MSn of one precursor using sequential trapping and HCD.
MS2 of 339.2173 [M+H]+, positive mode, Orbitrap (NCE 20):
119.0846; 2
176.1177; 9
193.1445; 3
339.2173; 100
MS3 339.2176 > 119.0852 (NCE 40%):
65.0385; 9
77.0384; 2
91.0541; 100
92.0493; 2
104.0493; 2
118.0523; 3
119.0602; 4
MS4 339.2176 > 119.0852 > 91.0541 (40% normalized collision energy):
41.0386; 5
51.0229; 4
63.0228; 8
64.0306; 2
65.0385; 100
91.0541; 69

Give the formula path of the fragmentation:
C20H27N4O+ -(C11H16N4O)-> C9H11+ -(C2H4)-> C7H7+
Give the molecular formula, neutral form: C20H26N4O. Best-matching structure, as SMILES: CCC(C(=O)NC1CCc2nc(N(C)C)ncc2C1)c1ccccc1.
